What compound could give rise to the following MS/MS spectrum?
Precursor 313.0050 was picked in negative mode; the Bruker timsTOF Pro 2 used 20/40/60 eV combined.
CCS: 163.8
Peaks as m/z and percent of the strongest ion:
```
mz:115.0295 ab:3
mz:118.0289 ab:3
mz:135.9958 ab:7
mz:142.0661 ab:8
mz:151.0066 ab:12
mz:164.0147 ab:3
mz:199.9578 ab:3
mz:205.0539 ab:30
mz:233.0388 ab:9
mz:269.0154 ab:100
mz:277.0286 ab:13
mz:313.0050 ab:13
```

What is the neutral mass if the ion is [M-H]-? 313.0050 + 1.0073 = 314.0123 Da.
93 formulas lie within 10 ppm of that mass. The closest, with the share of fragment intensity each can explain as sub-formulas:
C11H11N2O5PS -1.1 ppm, 90%
C12H11ClN2O4S -1.7 ppm, 97%
C10H5ClF2N6O2 -2.5 ppm, 77%
m/z 277.0286 is explained by C12H11ClN2O4S as C12H9N2O4S-; no subformula of C11H11N2O5PS matches it.
Note: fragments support C12H11ClN2O4S best. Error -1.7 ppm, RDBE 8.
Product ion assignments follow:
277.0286 C12H9N2O4S-, loss of hydrogen chloride (ClH)
269.0154 C11H10ClN2O2S-, loss of carbon dioxide (CO2)
233.0388 C11H9N2O2S-, loss of CHClO2
135.9958 C7H3ClN-, loss of C5H7NO4S
What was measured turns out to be N#Cc1ccc(S(=O)(=O)N2CCC(C(=O)O)C2)c(Cl)c1, i.e. C12H11ClN2O4S.
Similar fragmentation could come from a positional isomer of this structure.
